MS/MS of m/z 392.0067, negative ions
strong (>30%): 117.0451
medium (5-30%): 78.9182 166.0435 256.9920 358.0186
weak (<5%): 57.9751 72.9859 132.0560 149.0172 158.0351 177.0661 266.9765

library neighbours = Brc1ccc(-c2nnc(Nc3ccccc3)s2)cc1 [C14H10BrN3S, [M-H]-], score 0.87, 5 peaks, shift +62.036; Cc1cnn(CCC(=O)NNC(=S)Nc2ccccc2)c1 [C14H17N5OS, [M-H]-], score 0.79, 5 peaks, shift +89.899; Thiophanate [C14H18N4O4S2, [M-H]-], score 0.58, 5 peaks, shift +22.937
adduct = [M-H]-
formula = C16H16BrN3O2S
smiles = COc1ccc(CC(=O)NNC(=S)Nc2ccccc2)cc1Br
instrument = Orbitrap ID-X
collision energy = NCE 30%
